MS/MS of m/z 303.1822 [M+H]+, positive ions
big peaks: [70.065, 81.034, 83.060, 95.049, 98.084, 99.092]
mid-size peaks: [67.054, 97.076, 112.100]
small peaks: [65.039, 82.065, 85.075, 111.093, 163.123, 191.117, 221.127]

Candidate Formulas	C16H22N4O2 (+2.1 ppm), C14H27N2O3P (-3.3 ppm), C15H26O6 (+6.6 ppm), C13H26N4O2S (-9.0 ppm); 16 CHNOPSFCl formulas within 10 ppm
Formula	C16H22N4O2
Smiles	CN1CCN(C(=O)CCc2ccoc2)CC1c1nccn1C
Instrument	Bruker timsTOF Pro 2
Collision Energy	60 eV
Ccs	162.6
